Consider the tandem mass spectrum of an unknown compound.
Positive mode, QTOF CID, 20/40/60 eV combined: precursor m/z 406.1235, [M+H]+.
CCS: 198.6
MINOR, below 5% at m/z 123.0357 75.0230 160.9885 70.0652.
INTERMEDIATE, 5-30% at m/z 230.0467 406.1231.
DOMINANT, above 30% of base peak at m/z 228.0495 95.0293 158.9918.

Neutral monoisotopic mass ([M+H]+): 406.1235 - 1.0073 = 405.1162 Da
Accurate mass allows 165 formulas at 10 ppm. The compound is C19H20FN3O4S (+0.9 ppm, 11 rings plus double bonds).
Reading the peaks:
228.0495 C10H11FNO2S+, loss of C9H10N2O2
158.9918 C6H4FO2S+, loss of C13H17N3O2
95.0293 C6H4F+, loss of C13H17N3O4S
75.0230 C6H3+, loss of C13H18FN3O4S
Candidate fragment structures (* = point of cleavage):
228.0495 *C1CCCN1S(=O)(=O)c1ccc(F)cc1
158.9918 *S(=O)(=O)c1ccc(F)cc1
95.0293 *c1ccc(F)cc1
Answer: N-(4-acetamidophenyl)-1-(4-fluorobenzenesulfonyl)pyrrolidine-2-carboxamide; C19H20FN3O4S; c1cc(NC(C)=O)ccc1NC(=O)C1CCCN1S(=O)(=O)c1ccc(F)cc1
